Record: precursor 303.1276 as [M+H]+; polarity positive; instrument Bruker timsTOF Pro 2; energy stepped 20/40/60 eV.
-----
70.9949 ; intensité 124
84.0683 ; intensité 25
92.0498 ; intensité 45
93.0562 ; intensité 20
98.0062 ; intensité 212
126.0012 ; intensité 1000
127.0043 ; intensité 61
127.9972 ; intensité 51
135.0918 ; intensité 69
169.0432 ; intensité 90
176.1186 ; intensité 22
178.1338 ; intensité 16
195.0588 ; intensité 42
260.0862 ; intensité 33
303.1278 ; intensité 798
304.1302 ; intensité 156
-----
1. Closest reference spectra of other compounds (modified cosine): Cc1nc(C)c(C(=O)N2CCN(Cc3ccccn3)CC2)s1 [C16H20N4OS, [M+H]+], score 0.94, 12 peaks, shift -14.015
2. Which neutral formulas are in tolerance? C15H18N4OS (+0.6 ppm), C9H21Cl2FN6 (+4.8 ppm), C7H17ClF2N8O (+7.1 ppm); 39 CHNOPSFCl formulas within 10 ppm
3. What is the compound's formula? C15H18N4OS
4. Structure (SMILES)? Cc1ncsc1C(=O)N1CCN(Cc2ccccn2)CC1
